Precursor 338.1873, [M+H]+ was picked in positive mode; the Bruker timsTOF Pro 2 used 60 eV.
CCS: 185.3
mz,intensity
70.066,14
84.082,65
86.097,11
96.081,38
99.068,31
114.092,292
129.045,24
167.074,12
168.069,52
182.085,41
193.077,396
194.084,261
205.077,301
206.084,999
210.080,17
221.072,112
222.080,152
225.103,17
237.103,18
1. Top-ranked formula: C20H23N3O2
2. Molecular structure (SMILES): c1ccc2c(c1)nc(CN1CCOC(C)C1)n2-c1ccc(OC)cc1
